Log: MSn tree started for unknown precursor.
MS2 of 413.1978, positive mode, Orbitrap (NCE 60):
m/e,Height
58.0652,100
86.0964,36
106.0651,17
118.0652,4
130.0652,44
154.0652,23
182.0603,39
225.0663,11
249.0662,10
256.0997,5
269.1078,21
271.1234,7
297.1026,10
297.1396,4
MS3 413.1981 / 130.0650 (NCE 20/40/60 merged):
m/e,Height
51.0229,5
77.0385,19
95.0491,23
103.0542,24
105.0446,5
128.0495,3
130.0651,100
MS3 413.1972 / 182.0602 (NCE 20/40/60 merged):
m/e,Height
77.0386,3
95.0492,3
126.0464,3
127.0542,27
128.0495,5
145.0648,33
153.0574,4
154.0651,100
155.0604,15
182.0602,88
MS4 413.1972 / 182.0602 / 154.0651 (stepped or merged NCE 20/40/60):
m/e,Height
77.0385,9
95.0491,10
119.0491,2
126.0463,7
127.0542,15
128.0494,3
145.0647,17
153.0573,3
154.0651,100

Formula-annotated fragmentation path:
C25H25N4O2+, minus C16H17N3O2 gives C9H8N+
{"adduct": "[M+H]+", "formula": "C25H24N4O2", "class": "Organoheterocyclic compounds > Indoles and derivatives > N-alkylindoles", "name": "bisindolylmaleimide i", "smiles": "CN(C)CCCn1cc(C2=C(c3c[nH]c4ccccc34)C(=O)NC2=O)c2ccccc21"}
